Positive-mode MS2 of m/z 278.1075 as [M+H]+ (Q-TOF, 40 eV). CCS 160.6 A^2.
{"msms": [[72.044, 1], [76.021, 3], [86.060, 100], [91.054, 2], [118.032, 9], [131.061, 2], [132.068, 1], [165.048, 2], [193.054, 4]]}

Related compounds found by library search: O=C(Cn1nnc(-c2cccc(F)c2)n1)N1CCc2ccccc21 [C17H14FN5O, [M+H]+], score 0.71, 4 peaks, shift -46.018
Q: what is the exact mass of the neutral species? 277.0997
Formulas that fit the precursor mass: C12H21ClNO2P (+1.4 ppm), C6H14F3N5O4 (+1.6 ppm), C12H15N5OS (+1.8 ppm), C8H15N5O6 (-7.3 ppm); 25 CHNOPSFCl formulas within 10 ppm
Formula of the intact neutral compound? C12H15N5OS
What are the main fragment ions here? 193.054 C8H9N4S+; 118.032 C4H8NOS+; 86.060 C4H8NO+
Note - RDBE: 8
Can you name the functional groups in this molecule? amide; thioether; benzene ring
Translate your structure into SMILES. c1(SCCNC(C)=O)nnnn1-c1ccc(C)cc1
What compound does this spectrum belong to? N-(2-{[1-(4-methylphenyl)-1H-1,2,3,4-tetrazol-5-yl]sulfanyl}ethyl)acetamide
